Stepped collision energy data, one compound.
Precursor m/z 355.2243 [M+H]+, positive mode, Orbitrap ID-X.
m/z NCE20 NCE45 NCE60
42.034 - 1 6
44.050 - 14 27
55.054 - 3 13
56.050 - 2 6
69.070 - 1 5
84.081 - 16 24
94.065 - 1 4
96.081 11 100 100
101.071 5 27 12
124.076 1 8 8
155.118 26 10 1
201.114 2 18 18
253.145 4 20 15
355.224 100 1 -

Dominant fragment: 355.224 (C19H27N6O+) at low energy, 96.081 (C6H10N+) at high energy.
Major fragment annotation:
253.145 C15H17N4+, 201.114 C11H13N4+, 155.118 C8H15N2O+, 101.071 C4H9N2O+, 96.081 C6H10N+, 84.081 C5H10N+, 55.054 C4H7+, 44.050 C2H6N+
Which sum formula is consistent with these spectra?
C19H26N6O
Suggested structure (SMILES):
CCc1cc(NC2CCN(CC(=O)NC)CC2)nc(-c2ccncc2)n1
